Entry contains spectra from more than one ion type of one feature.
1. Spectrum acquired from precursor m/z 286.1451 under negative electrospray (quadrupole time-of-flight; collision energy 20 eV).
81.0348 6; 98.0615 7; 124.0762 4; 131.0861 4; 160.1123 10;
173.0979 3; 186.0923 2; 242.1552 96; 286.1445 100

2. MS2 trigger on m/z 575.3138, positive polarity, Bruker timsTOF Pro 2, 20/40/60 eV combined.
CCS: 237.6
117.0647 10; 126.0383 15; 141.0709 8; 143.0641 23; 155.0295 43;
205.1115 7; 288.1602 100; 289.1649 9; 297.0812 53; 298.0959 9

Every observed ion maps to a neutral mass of 287.1524 from 286.1451 as [M-H]-, 287.1533 from 575.3138 as [2M+H]+.
Molecular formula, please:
C17H21NO3
Main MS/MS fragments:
from the [2M+H]+ precursor, 205.1115 C12H15NO2+, 141.0709 C11H9+
Structural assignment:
O=C(O)c1ccccc1C1CCN(C(=O)CC2CC2)CC1
